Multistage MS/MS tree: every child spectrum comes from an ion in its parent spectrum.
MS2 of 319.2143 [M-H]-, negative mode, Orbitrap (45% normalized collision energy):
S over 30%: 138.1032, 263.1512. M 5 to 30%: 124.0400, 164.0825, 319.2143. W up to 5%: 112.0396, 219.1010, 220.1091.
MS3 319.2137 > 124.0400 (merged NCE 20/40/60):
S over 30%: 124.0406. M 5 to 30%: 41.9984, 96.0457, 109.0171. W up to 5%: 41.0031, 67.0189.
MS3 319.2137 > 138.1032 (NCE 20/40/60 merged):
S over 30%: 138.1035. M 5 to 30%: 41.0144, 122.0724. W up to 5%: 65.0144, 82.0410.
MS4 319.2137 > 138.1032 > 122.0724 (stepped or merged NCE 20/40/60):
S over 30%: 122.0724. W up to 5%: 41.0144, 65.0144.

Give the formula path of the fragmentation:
C17H27N4O2- -(C11H21N3)-> C6H6NO2-
C17H27N4O2- -(C10H15NO2)-> C7H12N3- -(CH4)-> C6H8N3-
Q: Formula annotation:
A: C17H28N4O2
Q: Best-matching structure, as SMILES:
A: CC(C)(C)c1cc(NC(=O)C2CC(=O)N(C)C2)n(C(C)(C)C)n1
